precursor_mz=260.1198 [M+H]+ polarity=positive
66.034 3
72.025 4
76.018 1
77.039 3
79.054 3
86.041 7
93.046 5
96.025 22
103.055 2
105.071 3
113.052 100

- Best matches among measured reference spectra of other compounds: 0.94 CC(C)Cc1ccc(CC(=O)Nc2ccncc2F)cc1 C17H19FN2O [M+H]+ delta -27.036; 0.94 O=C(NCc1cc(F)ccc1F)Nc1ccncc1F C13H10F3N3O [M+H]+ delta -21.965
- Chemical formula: C14H14FN3O
- Annotate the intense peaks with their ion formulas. 113.052 C5H6FN2+, 96.025 C5H3FN+
- Connectivity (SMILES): CC(NC(=O)Nc1ccncc1F)c1ccccc1
- Instrument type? Bruker timsTOF Pro 2
- Which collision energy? 60 eV
- CCS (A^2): 160.0
